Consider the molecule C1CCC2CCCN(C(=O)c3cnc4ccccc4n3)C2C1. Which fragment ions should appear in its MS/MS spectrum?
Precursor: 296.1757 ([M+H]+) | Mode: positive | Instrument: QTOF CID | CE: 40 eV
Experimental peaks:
Peak: 186.067 / 0.05, Peak: 174.067 / 0.02, Peak: 157.041 / 0.09, Peak: 129.046 / 1.00, Peak: 102.035 / 0.07, Peak: 81.071 / 0.18, Peak: 79.056 / 0.04
